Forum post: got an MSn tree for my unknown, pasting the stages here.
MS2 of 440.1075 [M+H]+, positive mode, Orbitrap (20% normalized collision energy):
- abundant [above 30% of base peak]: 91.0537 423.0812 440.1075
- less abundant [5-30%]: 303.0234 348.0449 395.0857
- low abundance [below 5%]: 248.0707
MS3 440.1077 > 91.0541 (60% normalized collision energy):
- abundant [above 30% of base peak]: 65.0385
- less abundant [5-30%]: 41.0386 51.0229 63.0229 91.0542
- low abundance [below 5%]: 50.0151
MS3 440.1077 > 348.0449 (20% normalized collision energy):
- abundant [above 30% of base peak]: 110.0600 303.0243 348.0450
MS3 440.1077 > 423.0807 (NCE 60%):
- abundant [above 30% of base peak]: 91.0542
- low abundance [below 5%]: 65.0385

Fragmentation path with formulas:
C21H23BrN5O+ -(C14H16BrN5O)-> C7H7+
C21H23BrN5O+ -(C7H8)-> C14H15BrN5O+
C21H23BrN5O+ -(H3N)-> C21H20BrN4O+
- Neutral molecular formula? C21H22BrN5O
- SMILES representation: NC(=O)C1CCN(c2nnc(-c3cccc(Br)c3)n2Cc2ccccc2)CC1
